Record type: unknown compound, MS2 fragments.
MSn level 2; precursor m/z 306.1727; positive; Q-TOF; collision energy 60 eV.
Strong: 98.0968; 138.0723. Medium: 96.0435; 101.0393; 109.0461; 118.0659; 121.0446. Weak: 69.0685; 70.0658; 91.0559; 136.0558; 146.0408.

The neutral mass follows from [M+H]+ as 306.1727 - 1.0073 = 305.1654 Da.
Of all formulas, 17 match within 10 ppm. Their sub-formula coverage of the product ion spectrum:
C15H20FN5O +0.8 ppm, 98%
C12H21F2N5O2 -3.0 ppm, 77%
C10H23N7O2S +6.7 ppm, 81%
No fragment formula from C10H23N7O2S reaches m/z 109.0461, yet C15H20FN5O explains it as C7H6F+.
C15H20FN5O (+0.8 ppm, RDBE 8) gives the best fit to the product ions.
Annotated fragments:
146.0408 C9H5FN+, loss of C6H16N4O
138.0723 C8H9FN+, loss of C7H12N4O
121.0446 C8H6F+, loss of C7H15N5O
109.0461 C7H6F+, loss of C8H15N5O; fluorobenzyl
96.0435 C5H6NO+, loss of C10H15FN4
For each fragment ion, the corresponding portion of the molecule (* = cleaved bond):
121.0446 *CC(*)c1cccc(F)c1
109.0461 *C(*)c1cccc(F)c1
Everything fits CN(C)C(CNC(=O)CCn1cncn1)c1cccc(F)c1, a C15H20FN5O molecule.
